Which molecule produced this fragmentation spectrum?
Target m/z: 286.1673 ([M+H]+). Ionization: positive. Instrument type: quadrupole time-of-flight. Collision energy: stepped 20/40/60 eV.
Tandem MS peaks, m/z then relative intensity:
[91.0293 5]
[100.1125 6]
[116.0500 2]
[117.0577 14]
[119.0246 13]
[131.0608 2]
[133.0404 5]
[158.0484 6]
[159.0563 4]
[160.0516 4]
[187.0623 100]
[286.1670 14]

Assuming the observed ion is [M+H]+, M is 286.1673 - 1.0073 = 285.1600 Da.
Exam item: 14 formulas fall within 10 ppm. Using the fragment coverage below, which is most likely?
C12H20FN5O2 -0.3 ppm, 19%
C7H21ClFN9 +2.7 ppm, 82%
C15H19N5O +3.7 ppm, 100%
C11H24FNO6 +4.4 ppm, 66%
C15H27NS2 +5.4 ppm, 66%
Note: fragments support C15H19N5O best. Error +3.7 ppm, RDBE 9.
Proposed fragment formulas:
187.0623 C9H7N4O+, loss of C6H13N
160.0516 C8H6N3O+, loss of C7H14N2
159.0563 C9H7N2O+, loss of C6H13N3
133.0404 C7H5N2O+, loss of C8H15N3
119.0246 C6H3N2O+, loss of C9H17N3
100.1125 C6H14N+, loss of C9H6N4O
91.0293 C5H3N2+, loss of C10H17N3O
For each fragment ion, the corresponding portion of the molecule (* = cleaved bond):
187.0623 *C(=O)Nc1ccc(-n2cccn2)nc1
119.0246 *C(=O)Nc1ccc(*)nc1
100.1125 *N1CCC(C)CC1
91.0293 *Nc1ccc(*)nc1
Identified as CC1CCN(C(=O)Nc2ccc(-n3cccn3)nc2)CC1 (molecular formula C15H19N5O).
